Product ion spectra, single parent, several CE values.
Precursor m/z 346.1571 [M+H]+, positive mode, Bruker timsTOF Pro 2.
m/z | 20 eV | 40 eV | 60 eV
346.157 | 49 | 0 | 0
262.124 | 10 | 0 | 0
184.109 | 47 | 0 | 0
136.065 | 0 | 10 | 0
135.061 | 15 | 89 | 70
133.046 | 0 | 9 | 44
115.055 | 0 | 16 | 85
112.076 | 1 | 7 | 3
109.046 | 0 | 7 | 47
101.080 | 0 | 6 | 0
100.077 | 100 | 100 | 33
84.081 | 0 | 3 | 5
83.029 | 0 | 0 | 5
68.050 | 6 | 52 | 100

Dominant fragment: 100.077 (C5H10NO+) at low energy, 68.050 (C4H6N+) at high energy.
Question: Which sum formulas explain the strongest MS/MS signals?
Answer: 135.061 C9H8F+; 133.046 C9H6F+; 109.046 C7H6F+; 100.077 C5H10NO+; 68.050 C4H6N+
Question: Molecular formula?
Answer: C18H20FN3O3
Question: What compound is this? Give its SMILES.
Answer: COC1CC(c2nc(C)no2)N(C(=O)CC=Cc2cccc(F)c2)C1
